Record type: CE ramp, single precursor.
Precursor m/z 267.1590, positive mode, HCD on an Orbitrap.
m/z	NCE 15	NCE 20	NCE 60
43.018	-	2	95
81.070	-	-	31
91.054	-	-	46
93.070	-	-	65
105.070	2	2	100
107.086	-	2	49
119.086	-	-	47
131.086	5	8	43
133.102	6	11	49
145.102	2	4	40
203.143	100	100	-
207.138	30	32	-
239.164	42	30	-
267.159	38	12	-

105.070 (C8H9+) becomes the base peak at high energy, while 203.143 (C14H19O+) holds that role at low energy.
Q: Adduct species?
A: [M+H]+
Q: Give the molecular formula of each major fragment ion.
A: 239.164 C14H23O3+; 207.138 C13H19O2+; 203.143 C14H19O+; 145.102 C11H13+; 133.102 C10H13+; 131.086 C10H11+; 119.086 C9H11+; 107.086 C8H11+
Q: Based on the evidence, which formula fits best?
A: C15H22O4
Q: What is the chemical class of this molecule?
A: Dioxolopyrans
Q: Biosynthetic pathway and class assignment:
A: Terpenoids / Sesquiterpenoids
Q: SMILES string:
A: CC1CCC2C(C)C(=O)OC3OC4(C)CCC1C32O4
Q: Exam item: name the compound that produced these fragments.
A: Deoxyartemisinin
